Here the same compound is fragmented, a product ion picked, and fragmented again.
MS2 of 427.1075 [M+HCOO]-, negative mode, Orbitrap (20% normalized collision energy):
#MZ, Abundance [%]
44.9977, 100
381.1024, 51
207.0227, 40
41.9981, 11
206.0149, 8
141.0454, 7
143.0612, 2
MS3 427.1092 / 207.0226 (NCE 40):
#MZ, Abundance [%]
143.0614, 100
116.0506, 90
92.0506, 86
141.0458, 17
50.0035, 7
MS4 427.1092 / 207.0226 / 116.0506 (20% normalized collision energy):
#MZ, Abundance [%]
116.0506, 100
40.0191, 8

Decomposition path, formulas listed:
C20H19N4O5S-, minus C11H12N2O3 gives C9H7N2O2S-, minus CHNO2S gives C8H6N-
Formula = C19H18N4O3S
Smiles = NC(=O)C1CCN(S(=O)(=O)c2cnn(-c3ccccc3)c2)c2ccccc21
